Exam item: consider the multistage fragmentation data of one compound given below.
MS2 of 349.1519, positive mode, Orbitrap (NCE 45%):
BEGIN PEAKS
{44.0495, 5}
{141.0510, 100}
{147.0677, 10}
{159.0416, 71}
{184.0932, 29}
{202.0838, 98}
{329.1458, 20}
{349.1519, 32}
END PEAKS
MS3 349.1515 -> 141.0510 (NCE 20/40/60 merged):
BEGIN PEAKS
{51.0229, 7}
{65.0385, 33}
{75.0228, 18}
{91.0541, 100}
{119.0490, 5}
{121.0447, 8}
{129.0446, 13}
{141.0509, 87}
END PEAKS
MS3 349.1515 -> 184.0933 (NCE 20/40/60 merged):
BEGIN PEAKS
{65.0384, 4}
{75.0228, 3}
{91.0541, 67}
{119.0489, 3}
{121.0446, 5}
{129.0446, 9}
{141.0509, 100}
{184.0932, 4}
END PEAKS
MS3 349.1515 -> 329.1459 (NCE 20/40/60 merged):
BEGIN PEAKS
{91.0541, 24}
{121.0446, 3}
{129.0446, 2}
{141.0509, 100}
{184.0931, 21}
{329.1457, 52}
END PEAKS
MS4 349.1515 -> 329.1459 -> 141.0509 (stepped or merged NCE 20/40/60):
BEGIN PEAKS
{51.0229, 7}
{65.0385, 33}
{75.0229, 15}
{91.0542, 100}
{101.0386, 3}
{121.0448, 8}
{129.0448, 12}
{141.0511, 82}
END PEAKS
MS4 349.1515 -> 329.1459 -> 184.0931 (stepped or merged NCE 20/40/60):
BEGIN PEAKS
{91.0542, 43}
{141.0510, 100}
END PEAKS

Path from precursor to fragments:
C19H20F3N2O+ -(C11H13FN2O)-> C8H7F2+
C19H20F3N2O+ -(C9H8FNO)-> C10H12F2N+
C19H20F3N2O+ -(FH)-> C19H19F2N2O+ -(C11H12N2O)-> C8H7F2+
C19H20F3N2O+ -(FH)-> C19H19F2N2O+ -(C9H7NO)-> C10H12F2N+
adduct: [M+H]+
formula: C19H19F3N2O
smiles: O=c1cccc2n1CC1CC2CN(Cc2cccc(C(F)(F)F)c2)C1
